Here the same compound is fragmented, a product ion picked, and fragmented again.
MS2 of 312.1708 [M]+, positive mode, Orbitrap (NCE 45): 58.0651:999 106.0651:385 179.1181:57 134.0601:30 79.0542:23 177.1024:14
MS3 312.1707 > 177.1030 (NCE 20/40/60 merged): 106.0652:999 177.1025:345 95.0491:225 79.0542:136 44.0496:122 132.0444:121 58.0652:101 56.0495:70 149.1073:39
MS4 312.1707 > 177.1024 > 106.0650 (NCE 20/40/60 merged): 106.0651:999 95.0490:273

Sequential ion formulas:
C18H22N3O2+ -(C8H9NO)-> C10H13N2O+ -(C3H5NO)-> C7H8N+
Question: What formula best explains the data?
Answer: C18H22N3O2+
Question: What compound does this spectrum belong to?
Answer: Carcainium
Question: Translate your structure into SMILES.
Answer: C[N+](C)(CC(=O)Nc1ccccc1)CC(=O)Nc1ccccc1
